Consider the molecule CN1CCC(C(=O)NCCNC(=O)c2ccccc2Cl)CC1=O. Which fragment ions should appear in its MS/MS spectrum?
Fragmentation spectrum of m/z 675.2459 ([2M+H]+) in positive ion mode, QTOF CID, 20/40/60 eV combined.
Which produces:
# +++ >30%
338.127 [C16H21ClN3O3+]
# ++ 5-30%
138.995 [C7H4ClO+], 140.071 [C7H10NO2+], 182.037 [C9H9ClNO+], 183.113 [C9H15N2O2+]
